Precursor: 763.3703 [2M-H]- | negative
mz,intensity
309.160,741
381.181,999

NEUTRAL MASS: 382.1893
FORMULA: C22H26N2O4
FRAGMENTS: 381.181 C22H25N2O4-; 309.160 C19H21N2O2-
SMILES: Cc1ccc2nc(C3CC3)cc(C(=O)N(CCC(=O)O)CC3CCCO3)c2c1
INSTRUMENT: Bruker timsTOF Pro 2
COLLISION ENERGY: 40 eV
CCS: 271.2
